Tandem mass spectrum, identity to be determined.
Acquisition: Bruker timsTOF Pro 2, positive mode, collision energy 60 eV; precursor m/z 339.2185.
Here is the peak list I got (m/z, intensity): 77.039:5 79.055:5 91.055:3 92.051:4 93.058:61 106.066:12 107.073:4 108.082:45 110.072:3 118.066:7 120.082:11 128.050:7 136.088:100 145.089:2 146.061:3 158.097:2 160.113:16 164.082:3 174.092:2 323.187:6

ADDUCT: [M+H]+
FORMULA: C20H26N4O
SMILES: Cn1nnc2c1CC(C(=O)N1CCc3cc(C(C)(C)C)ccc31)CC2
